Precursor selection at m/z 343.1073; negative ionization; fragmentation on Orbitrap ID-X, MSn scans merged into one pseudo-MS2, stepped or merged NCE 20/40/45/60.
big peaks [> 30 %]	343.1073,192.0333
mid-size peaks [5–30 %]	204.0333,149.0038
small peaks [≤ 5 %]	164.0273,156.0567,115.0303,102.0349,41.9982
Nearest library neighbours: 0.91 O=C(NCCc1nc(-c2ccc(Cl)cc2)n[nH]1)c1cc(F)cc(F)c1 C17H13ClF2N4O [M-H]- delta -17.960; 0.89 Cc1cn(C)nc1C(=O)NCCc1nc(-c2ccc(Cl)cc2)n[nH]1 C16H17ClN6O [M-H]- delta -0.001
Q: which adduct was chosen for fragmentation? [M-H]-
Neutral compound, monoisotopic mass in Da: 344.1152
Based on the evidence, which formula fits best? C16H17ClN6O
Give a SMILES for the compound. c1cc(-c2n[nH]c(CCNC(=O)c3cn(C)nc3C)n2)ccc1Cl
